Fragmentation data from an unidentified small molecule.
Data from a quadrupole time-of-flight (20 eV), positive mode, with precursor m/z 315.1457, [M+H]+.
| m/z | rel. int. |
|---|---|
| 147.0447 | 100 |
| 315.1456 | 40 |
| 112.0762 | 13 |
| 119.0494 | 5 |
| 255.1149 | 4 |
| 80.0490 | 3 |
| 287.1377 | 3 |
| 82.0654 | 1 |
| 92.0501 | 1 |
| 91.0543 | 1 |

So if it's [M+H]+, the molecule itself is 315.1457 - 1.0073 = 314.1384 Da.
Only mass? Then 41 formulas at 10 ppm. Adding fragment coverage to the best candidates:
C9H18N10OS -0.5 ppm, 100%
C16H18N4O3 +1.7 ppm, 100%
C13H19FN4O4 -1.9 ppm, 100%
C14H23N2O4P -3.6 ppm, 100%
C11H19ClN8O +4.4 ppm, 100%
Tie-break: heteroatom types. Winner C16H18N4O3 (+1.7 ppm, RDBE 10); runner-up C9H18N10OS needs more element kinds.
Subformula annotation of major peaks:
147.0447 C9H7O2+, loss of C7H12N4O
119.0494 C8H7O+, loss of C8H12N4O2
112.0762 C6H10NO+, loss of C10H9N3O2
80.0490 C5H6N+, loss of C11H13N3O3
Fragment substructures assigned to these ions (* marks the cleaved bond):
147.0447 *C(=O)c1ccc2c(c1)COC2
119.0494 *c1ccc2c(c1)COC2
The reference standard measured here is 4-[(3S,4S)-1-(1,3-dihydro-2-benzofuran-5-carbonyl)-4-methoxypyrrolidin-3-yl]-1H-1,2,3-triazole, C16H18N4O3, COC1CN(C(=O)c2ccc3c(c2)COC3)CC1c1c[nH]nn1.
